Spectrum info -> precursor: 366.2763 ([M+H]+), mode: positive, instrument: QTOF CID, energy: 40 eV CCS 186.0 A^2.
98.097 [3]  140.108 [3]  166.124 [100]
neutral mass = 365.2678
candidate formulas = C18H40NO4P (-1.3 ppm), C20H35N3O3 (+3.2 ppm), C18H37F2N3S (+3.8 ppm); 17 CHNOPSFCl formulas within 10 ppm
formula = C20H35N3O3
fragments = 166.124 C10H16NO+
groups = amide, tertiary amine, piperidine, morpholine
smiles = CC(CC(=O)N1CCCCC1CN1CCOCC1)NC(=O)C1CCCC1
